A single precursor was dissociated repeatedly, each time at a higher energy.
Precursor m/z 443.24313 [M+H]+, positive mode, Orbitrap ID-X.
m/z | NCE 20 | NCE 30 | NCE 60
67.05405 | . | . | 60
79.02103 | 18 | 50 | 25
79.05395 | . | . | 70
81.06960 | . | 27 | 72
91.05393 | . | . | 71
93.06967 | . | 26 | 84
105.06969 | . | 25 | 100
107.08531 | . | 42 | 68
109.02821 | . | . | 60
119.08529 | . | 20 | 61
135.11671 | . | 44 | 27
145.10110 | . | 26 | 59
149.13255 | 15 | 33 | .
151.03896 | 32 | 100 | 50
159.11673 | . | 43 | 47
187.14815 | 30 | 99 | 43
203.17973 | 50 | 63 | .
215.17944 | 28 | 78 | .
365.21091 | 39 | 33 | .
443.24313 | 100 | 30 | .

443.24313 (C26H35O6+) is most intense at low collision energy but is overtaken by 105.06969 (C8H9+) at high collision energy.
{"formula": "C26H34O6", "np_class": "Terpenoids / Steroids", "smiles": "c1oc(=O)ccc1C1C(OC(C)=O)C2OC23C2CCC4CC(O)CCC4(C)C2CCC13C", "name": "Cinobufagin", "main_family": "Bufonidae"}
